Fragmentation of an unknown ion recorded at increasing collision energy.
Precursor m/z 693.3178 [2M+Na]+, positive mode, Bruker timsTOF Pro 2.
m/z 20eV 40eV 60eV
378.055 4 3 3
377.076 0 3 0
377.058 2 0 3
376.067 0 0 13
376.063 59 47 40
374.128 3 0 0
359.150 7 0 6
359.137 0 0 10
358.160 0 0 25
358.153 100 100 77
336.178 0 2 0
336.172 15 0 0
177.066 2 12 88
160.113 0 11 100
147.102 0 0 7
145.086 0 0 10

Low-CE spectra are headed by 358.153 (C20H21N3NaO2+); high-CE spectra are headed by 160.113 (C11H14N+).
{"formula": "C20H21N3O2", "smiles": "COc1ccccc1-c1nnc(CNc2cccc3c2CCCC3)o1"}
